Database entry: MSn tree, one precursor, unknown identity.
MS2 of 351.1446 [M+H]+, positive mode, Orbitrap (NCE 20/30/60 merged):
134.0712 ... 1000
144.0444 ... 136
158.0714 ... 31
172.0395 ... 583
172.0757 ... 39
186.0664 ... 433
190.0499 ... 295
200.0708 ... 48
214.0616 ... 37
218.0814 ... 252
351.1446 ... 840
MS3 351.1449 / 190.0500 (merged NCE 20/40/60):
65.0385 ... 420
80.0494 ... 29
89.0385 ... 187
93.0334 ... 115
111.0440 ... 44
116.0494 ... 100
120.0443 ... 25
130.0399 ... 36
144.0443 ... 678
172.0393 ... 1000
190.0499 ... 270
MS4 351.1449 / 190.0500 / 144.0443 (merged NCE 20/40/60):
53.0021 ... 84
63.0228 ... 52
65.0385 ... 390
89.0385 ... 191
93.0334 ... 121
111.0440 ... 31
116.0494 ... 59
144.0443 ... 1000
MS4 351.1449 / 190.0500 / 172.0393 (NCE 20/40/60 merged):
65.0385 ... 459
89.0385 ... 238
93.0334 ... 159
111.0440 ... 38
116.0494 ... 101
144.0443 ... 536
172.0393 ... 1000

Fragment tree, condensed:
C19H19N4O3+, minus C9H11N3 gives C10H8NO3+, minus CH2O2 gives C9H6NO+
C19H19N4O3+, minus C9H11N3 gives C10H8NO3+, minus H2O gives C10H6NO2+
{"formula": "C19H18N4O3", "smiles": "CCOc1ccccc1NC(=O)C1CC(=O)n2c(nc3ccccc32)N1"}
